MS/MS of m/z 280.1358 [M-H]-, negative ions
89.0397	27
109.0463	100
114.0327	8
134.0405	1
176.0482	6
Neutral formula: C15H20FNO3
What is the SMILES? CCC(CC)(CC(=O)O)NC(=O)c1ccc(F)cc1C
MS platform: Bruker timsTOF Pro 2
Which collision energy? 60 eV
CCS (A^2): 166.5
